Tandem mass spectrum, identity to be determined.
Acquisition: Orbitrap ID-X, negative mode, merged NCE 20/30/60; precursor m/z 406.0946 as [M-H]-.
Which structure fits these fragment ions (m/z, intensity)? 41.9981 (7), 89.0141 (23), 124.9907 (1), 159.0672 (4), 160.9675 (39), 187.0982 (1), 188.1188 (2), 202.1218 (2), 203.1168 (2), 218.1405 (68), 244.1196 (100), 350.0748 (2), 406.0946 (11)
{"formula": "C17H19Cl2N7O", "smiles": "Cc1nn(C)c2nc(NNC(=O)Nc3cc(Cl)nc(Cl)c3)cc(C(C)C)c12"}
